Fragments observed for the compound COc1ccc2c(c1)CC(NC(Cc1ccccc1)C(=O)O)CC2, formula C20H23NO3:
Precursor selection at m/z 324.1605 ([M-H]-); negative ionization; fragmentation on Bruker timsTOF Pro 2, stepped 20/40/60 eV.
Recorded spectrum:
324.1622 , 100 (C20H22NO3-)
147.0458 , 56 (C9H7O2-)
164.0719 , 36 (C9H10NO2-)
214.0851 , 9
232.0984 , 4 (C13H14NO3-)
172.0777 , 3 (C11H10NO-)
